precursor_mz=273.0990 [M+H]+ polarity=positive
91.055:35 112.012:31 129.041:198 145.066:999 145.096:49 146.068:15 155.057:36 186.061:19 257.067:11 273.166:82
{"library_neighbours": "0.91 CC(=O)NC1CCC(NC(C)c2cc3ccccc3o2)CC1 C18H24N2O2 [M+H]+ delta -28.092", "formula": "C13H12N4O3", "smiles": "CC(NC(=O)c1nc(=O)[nH][nH]1)c1cc2ccccc2o1", "instrument": "Bruker timsTOF Pro 2", "collision_energy": "20 eV"}
